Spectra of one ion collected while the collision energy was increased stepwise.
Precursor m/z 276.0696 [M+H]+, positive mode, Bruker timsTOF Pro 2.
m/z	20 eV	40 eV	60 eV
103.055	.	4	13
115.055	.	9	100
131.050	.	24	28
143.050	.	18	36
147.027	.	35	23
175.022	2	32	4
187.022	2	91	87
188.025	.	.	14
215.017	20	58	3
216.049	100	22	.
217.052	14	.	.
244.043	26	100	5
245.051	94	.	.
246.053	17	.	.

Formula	C14H13NO3S
Smiles	CON(C)C(=O)c1cc2c(s1)-c1ccccc1OC2
Name	N-methoxy-N-methyl-4H-thieno[3,2-c]chromene-2-carboxamide
